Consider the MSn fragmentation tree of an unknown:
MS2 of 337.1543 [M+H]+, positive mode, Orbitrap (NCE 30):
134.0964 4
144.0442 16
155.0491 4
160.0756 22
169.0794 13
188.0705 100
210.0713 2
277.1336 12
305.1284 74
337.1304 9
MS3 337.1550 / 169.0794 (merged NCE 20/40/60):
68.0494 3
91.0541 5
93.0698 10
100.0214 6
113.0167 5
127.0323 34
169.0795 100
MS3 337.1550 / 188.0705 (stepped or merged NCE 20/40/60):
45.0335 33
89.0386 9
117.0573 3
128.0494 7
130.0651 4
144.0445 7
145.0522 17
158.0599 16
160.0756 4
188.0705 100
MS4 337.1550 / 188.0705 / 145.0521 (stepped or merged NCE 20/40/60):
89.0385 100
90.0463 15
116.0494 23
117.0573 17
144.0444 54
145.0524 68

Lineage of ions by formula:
C20H21N2O3+, minus C9H11NO gives C11H10NO2+, minus C2H3O gives C9H7NO+
Which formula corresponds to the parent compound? C20H20N2O3
Annotation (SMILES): COC(=O)c1cn(CC(=O)Nc2cccc(C)c2C)c2ccccc12
